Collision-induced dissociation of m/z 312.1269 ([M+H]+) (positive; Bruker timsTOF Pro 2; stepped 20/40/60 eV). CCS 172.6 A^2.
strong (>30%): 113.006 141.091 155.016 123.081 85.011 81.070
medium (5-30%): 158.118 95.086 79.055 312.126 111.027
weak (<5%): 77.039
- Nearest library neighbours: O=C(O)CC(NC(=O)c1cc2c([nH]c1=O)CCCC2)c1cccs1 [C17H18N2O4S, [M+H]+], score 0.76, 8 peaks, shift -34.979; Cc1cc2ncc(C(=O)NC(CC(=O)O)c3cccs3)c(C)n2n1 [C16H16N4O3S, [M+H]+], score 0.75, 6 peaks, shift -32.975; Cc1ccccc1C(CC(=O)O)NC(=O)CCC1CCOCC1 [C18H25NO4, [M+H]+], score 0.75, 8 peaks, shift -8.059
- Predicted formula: C15H21NO4S
- Which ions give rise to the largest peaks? 155.016 C7H7O2S+; 141.091 C8H13O2+; 123.081 C8H11O+; 85.011 C4H5S+; 81.070 C6H9+
- Please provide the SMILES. CC1CCC(CCC(=O)NC(CC(=O)O)c2cccs2)O1
